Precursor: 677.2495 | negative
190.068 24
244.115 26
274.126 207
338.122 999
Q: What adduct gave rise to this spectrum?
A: [2M-H]-
Q: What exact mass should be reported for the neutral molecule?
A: 339.1282
Q: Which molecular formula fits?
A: C17H19F2NO4
Q: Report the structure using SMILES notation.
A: O=C(O)CN(C(=O)C1CC1c1ccc(F)cc1F)C1CCOCC1
Q: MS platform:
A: Bruker timsTOF Pro 2
Q: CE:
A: stepped 20/40/60 eV
Q: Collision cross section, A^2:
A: 250.1
